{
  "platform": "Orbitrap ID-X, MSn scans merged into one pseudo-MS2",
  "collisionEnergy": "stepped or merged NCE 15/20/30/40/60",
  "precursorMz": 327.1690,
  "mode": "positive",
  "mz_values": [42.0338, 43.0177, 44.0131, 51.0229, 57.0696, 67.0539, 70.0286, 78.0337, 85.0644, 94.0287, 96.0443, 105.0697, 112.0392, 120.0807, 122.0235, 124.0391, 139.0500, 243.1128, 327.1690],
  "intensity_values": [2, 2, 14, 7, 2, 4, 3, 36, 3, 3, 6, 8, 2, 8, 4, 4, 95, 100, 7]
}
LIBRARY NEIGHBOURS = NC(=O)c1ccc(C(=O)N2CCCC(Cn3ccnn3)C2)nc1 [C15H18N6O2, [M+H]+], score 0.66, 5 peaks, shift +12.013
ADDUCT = [M+H]+
CANDIDATE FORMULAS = C14H23ClN6O (-1.4 ppm), C19H22N2O3 (-4.0 ppm), C10H24FN6O3P (-4.4 ppm); 22 CHNOPSFCl formulas within 5 ppm
FORMULA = C19H22N2O3
SMILES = CC(NC(=O)c1ccc(OC2CCOCC2)nc1)c1ccccc1
NAME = 6-(oxan-4-yloxy)-N-(1-phenylethyl)pyridine-3-carboxamide
